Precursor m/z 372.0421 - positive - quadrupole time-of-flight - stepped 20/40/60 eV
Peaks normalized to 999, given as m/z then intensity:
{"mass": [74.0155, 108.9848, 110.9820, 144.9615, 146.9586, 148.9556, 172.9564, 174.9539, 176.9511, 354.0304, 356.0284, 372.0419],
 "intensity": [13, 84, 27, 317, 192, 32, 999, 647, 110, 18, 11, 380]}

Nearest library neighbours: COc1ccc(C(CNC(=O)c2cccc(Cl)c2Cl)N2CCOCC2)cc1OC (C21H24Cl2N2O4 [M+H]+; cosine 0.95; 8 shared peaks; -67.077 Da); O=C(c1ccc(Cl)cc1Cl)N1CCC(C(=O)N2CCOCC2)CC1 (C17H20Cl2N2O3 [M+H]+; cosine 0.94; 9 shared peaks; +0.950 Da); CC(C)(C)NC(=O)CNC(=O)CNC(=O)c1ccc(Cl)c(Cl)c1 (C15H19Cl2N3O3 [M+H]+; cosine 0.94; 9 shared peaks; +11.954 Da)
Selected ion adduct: [M+H]+
Neutral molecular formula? C17H11Cl2N5O
What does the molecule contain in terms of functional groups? amide; nitrile; benzene ring; aryl chloride
Structure, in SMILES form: c1(C(=O)Nc2nc(C)nn2-c2ccc(C#N)cc2)ccc(Cl)cc1Cl
